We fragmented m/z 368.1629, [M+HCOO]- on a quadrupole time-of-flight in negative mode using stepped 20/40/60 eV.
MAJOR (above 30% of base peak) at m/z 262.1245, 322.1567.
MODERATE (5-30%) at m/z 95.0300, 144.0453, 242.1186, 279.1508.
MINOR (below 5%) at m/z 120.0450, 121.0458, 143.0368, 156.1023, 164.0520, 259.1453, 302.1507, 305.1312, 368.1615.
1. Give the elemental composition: C16H22FN3O3
2. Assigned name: 3-(carbamoylamino)-3-(2-fluorophenyl)-N-[1-(oxolan-2-yl)ethyl]propanamide
3. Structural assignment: O=C(CC(NC(N)=O)c1ccccc1F)NC(C)C1CCCO1
